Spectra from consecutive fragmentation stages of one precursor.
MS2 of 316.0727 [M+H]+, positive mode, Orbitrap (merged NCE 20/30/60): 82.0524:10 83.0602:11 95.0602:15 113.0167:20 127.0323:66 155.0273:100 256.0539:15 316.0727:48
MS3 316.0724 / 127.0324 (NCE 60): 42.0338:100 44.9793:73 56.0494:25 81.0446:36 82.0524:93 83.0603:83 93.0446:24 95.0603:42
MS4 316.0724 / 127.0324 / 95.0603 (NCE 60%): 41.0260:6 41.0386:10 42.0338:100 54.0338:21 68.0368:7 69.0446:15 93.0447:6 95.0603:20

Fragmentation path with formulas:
C13H13F3N3OS+, minus C8H6F3NO gives C5H7N2S+, minus S gives C5H7N2+
Provide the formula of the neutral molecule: C13H12F3N3OS. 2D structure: Cn1ccnc1SCC(=O)Nc1ccccc1C(F)(F)F.
